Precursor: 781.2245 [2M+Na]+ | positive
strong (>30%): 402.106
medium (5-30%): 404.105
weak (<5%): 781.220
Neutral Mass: 379.1166
Formula: C18H19F2N3O2S
Precursor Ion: C36H38F4N6NaO4S2+
Instrument: Bruker timsTOF Pro 2
Collision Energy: stepped 20/40/60 eV
Ccs: 244.6
